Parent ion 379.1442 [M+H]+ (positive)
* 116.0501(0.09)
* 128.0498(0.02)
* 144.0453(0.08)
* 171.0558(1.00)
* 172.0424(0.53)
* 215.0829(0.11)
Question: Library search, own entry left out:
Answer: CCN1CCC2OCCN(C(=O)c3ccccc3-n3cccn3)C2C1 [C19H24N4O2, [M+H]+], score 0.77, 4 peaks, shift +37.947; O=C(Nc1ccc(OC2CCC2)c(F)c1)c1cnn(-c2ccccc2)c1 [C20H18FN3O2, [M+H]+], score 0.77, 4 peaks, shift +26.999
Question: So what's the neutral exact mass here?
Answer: 378.1362
Question: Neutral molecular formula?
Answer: C17H22N4O4S
Question: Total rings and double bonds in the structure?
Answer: 9
Question: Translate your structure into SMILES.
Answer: CS(=O)(=O)N1CCN(CCNC(=O)c2c[nH]c3ccccc3c2=O)CC1
Question: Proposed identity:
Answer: N-[2-(4-methanesulfonylpiperazin-1-yl)ethyl]-4-oxo-1,4-dihydroquinoline-3-carboxamide
Question: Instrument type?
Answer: Bruker timsTOF Pro 2
Question: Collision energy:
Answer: 60 eV
Question: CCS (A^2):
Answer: 191.9
